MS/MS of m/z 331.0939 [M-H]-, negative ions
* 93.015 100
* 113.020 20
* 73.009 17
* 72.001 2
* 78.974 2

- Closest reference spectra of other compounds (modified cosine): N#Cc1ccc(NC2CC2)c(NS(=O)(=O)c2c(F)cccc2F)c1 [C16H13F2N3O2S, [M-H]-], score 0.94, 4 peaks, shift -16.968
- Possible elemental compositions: C15H22FO3PS (+0.1 ppm), C14H18F2N2O3S (+1.7 ppm), C12H15F3N6S (-5.8 ppm), C9H21FN4O4S2 (+7.1 ppm); 80 CHNOPSFCl formulas within 10 ppm
- Which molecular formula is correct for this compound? C14H18F2N2O3S
- Assign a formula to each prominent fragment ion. 113.020 C6H3F2-; 93.015 C6H2F-; 73.009 C6H-
- Identity: 2,6-difluoro-N-{2-[(1-methylcyclopropyl)methanesulfonamido]ethyl}benzamide
- Molecular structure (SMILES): CC1(CS(=O)(=O)NCCNC(=O)c2c(F)cccc2F)CC1
- MS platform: Bruker timsTOF Pro 2
- Collision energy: 60 eV
- CCS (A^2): 175.2
